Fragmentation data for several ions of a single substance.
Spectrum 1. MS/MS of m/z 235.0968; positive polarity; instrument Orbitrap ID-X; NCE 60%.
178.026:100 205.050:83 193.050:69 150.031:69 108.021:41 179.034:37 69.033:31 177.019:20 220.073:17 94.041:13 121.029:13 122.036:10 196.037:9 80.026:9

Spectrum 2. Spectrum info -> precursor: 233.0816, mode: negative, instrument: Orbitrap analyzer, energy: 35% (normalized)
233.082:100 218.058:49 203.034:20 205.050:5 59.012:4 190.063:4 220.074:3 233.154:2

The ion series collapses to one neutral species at 234.0895 from 235.0968 as [M+H]+, 234.0889 from 233.0816 as [M-H]-.
formula: C13H14O4
fragments: from the [M+H]+ precursor, 205.050 C11H9O4+, 193.050 C10H9O4+, 178.026 C9H6O4+, 150.031 C8H6O3+, 108.021 C6H4O2+
smiles: COc1cc2c(c3c1C(=O)CC(C)O3)CCO2
name: Antibiotic LL-D253gamma
